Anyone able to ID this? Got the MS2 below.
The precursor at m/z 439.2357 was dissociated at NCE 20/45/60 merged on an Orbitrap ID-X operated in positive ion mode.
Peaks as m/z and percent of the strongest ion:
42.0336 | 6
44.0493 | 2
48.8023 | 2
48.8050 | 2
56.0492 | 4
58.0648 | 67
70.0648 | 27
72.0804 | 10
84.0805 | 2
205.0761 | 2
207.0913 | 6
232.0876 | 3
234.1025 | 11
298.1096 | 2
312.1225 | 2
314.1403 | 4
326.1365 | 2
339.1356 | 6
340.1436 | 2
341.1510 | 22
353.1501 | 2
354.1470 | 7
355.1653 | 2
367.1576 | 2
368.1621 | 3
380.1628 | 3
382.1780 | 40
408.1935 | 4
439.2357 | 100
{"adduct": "[M+H]+", "formula": "C25H26N8", "smiles": "Cc1nc(-c2cnn(C)c2)nc2c1[nH]c1ncc(-c3ccc(N4CCN(C)CC4)cc3)cc12"}
